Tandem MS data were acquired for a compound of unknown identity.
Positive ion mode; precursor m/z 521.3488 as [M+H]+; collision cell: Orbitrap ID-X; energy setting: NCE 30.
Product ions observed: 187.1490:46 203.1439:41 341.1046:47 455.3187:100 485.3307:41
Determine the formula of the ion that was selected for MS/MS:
C30H49O7+
Which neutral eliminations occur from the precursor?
H4O2 (two waters) to 485.3307
Which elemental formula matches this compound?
C30H48O7
Compute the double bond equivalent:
7
NPClassifier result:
Terpenoids > Triterpenoids > Oleanane triterpenoids
Functional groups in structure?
carboxylic acid; alcohol
Q: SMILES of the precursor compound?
CC1(C)CCC2(C(=O)O)C(O)CC3(C)C(=CCC4C5(C)CC(O)C(O)C(CO)(CO)C5CCC43C)C2C1
Name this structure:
Platicodigenin
